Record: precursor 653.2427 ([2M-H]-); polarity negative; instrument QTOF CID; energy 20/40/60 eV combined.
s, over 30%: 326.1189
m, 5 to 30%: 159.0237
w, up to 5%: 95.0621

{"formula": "C14H21N3O4S", "groups": "carboxylic acid; sulfonamide; pyrrolidine; pyrazole", "smiles": "Cc1n[nH]c(C)c1S(=O)(=O)N1C(C(=O)O)CC2CCCCC21"}
